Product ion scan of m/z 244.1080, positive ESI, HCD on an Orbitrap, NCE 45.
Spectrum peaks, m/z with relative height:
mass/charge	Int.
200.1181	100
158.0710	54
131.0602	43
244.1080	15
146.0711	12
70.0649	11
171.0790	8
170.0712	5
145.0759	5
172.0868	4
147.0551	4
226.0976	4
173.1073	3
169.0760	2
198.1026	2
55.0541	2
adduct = [M+H]+
neutral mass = 243.1008
precursor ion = C13H14N3O2+
fragments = 200.1181 C12H14N3+; 158.0710 C9H8N3+; 131.0602 C8H7N2+
neutral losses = CO2 (carbon dioxide) to 200.1181
diagnostic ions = 70.0649 = pyrrolinium (proline/pyrrolidine immonium)
formula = C13H13N3O2
rdbe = 9
groups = carboxylic acid, aniline nitrogen, benzene ring, pyrrolidine, pyrimidine
smiles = C1CCN(c2ncnc3ccccc23)C1C(=O)O
name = 1-(quinazolin-4-yl)pyrrolidine-2-carboxylic acid
